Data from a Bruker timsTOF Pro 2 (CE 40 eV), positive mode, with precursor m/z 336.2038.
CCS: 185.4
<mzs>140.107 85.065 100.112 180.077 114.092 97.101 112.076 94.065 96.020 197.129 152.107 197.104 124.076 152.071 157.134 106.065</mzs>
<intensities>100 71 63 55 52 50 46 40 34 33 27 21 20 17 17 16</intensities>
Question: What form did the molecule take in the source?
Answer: [M+H]+
Question: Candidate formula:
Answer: C16H25N5O3
Question: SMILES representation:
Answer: CCC1(CC)CNC(=O)C1NC(=O)c1cn(C2CCOCC2)nn1
Question: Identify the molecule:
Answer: N-(4,4-diethyl-2-oxopyrrolidin-3-yl)-1-(oxan-4-yl)-1H-1,2,3-triazole-4-carboxamide
